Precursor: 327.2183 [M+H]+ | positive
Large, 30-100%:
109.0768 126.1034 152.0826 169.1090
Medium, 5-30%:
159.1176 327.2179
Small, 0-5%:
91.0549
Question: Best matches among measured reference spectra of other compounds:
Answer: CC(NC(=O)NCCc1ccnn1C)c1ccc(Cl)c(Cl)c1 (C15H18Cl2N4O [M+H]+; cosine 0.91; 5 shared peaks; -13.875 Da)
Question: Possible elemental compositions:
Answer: C19H26N4O (+1.1 ppm), C18H30O5 (+5.2 ppm), C16H30N4OS (-9.2 ppm); 22 CHNOPSFCl formulas within 10 ppm
Question: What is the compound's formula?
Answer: C19H26N4O
Question: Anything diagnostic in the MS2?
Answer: 91.0549 = benzyl/tropylium
Question: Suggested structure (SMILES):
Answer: Cn1cc(CCNC(=O)NC2(Cc3ccccc3)CCCC2)cn1
Question: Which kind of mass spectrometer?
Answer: Bruker timsTOF Pro 2
Question: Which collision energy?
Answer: 20 eV
Question: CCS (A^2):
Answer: 173.3
